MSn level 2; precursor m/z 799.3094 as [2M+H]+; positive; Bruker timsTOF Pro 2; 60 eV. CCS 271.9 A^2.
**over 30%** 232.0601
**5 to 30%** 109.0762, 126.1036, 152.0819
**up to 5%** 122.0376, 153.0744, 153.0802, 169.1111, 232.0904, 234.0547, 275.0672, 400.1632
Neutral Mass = 399.1529
Formula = C20H22FN5OS
Smiles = CC(NC(=O)NC1CCCc2nc(-c3ccc(F)cc3)sc21)c1nccn1C
